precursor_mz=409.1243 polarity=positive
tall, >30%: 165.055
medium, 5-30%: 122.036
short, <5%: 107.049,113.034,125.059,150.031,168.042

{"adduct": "[M+H]+", "formula": "C18H20N2O9", "class": "Nucleosides, nucleotides, and analogues / Pyrimidine nucleosides", "np_class": "Carbohydrates / Nucleosides", "groups": "ester; phenol; alcohol; methoxy; benzene ring; pyrimidine", "smiles": "O=C(OC1C(O)C(CO)OC1n1ccc(=O)[nH]c1=O)c1c(C)cc(O)cc1OC", "name": "Kipukasin H", "instrument": "Orbitrap ID-X", "collision_energy": "60% (normalized)"}
